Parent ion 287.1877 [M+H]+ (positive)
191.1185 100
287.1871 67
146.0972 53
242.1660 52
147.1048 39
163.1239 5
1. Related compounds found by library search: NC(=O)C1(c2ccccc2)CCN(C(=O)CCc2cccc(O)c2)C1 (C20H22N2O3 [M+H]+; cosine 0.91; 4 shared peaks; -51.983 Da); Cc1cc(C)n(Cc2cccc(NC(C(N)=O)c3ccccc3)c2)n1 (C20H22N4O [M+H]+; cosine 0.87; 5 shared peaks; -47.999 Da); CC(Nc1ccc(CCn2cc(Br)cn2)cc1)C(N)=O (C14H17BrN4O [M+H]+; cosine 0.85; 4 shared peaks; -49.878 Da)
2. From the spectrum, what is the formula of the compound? C16H22N4O
3. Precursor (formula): C16H23N4O+
4. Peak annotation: 242.1660 C15H20N3+; 191.1185 C11H15N2O+; 163.1239 C10H15N2+; 147.1048 C10H13N+; 146.0972 C10H12N+
5. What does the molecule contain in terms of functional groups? amide; aniline nitrogen; benzene ring; pyrazole
6. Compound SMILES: CCC(Nc1cccc(Cn2nc(C)cc2C)c1)C(N)=O
7. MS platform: Bruker timsTOF Pro 2
8. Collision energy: 20 eV
